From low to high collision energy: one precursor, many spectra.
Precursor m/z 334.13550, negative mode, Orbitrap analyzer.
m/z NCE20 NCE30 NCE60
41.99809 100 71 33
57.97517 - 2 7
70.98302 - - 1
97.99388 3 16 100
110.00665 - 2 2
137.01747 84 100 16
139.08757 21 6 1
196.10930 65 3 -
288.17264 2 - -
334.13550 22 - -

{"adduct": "[M-H]-", "fragments": "196.10930 C9H14N3O2-, 139.08757 C7H11N2O-, 137.01747 C6H5N2S-, 41.99809 CNO-", "formula": "C15H21N5O2S", "smiles": "CNC(=O)CN1CCC(NC(=O)c2sc3nccn3c2C)CC1"}
